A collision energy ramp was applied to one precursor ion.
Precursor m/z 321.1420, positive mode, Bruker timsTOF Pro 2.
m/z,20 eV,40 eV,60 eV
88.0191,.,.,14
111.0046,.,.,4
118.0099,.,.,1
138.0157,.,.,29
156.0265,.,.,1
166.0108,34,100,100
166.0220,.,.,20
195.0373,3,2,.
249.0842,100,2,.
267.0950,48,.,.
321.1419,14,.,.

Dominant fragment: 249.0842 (C13H11F2N2O+) at low energy, 166.0108 (C8H2F2NO+) at high energy.
Q: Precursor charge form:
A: [M+H]+
Q: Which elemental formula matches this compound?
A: C17H18F2N2O2
Q: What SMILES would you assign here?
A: N#Cc1cc(F)c(C(=O)N2CCC(OC3CCC3)CC2)c(F)c1
